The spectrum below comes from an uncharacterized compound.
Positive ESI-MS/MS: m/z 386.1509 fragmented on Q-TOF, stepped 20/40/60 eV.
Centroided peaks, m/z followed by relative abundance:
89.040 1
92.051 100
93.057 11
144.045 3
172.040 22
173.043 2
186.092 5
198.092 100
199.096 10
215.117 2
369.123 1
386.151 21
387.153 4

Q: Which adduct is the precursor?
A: [M+H]+
Q: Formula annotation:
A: C23H19N3O3
Q: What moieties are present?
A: amide, benzene ring, pyridine
Q: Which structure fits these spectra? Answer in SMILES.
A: c1ccc(COc2ccc(CNC(=O)c3c[nH]c(=O)c4ccccc34)cc2)cn1
